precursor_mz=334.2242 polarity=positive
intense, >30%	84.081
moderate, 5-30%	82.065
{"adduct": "[M+H]+", "neutral_mass": "333.2165", "candidate_formulas": "C17H27N5O2 (+1.3 ppm), C12H28ClN9 (+3.9 ppm), C16H31NO6 (+5.4 ppm), C15H26F3N5 (+8.7 ppm); 12 CHNOPSFCl formulas within 10 ppm", "formula": "C17H27N5O2", "fragments": "84.081 C5H10N+, 82.065 C5H8N+", "smiles": "Cc1cc(O)nc(C(C)N2CCN(C(=O)C3CCCN3C)CC2)n1", "instrument": "Bruker timsTOF Pro 2", "collision_energy": "60 eV", "ccs": "177.0"}
